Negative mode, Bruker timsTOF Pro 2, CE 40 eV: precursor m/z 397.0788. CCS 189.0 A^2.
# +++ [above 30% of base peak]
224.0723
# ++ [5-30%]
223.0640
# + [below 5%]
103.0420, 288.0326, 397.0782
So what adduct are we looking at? [M-H]-
Formulas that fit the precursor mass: C18H20ClFN2O3S (-1.6 ppm), C12H20Cl2N6O5 (-2.9 ppm), C12H20FN4O6PS (+8.9 ppm); 218 CHNOPSFCl formulas within 10 ppm
Provide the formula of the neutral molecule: C18H20ClFN2O3S
Top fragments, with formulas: 223.0640 C11H12ClN2O-
Which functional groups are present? tertiary amine, aniline nitrogen, sulfonamide, benzene ring, morpholine, aryl fluoride, aryl chloride
Assigned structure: c1(Cl)ccc(NS(=O)(=O)Cc2cccc(F)c2)cc1CN1CCOCC1
